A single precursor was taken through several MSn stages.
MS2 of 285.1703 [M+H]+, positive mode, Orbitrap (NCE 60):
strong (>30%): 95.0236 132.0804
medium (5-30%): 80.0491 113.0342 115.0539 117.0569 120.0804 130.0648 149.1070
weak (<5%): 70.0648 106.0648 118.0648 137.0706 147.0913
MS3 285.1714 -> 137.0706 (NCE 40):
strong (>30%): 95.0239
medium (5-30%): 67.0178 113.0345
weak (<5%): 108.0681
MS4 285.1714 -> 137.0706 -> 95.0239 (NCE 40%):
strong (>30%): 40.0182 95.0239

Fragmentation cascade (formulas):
C16H21N4O+ -(C9H12N2)-> C7H9N2O+ -(C3H6)-> C4H3N2O+
formula	C16H20N4O
smiles	CC(C)n1nccc1C(=O)N1CCCC1c1cccnc1
